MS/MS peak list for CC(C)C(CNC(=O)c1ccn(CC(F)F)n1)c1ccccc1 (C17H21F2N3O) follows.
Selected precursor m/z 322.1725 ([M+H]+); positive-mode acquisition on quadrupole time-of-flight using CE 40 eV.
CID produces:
91.055(61); 105.070(15); 139.031(3); 159.037(100)
Ion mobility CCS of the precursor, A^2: 176.1
